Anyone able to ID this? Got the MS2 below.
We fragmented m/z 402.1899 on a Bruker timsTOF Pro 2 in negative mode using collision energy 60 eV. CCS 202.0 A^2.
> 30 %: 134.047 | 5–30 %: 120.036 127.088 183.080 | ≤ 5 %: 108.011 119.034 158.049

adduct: [M+HCOO]-
formula: C17H23N7O2
groups: amide; lactam; piperidine; piperazine
smiles: CCC1C(=O)NCCN1C(=O)C1CCN(c2ccc3nncn3n2)CC1
name: 3-ethyl-4-(1-{[1,2,4]triazolo[4,3-b]pyridazin-6-yl}piperidine-4-carbonyl)piperazin-2-one
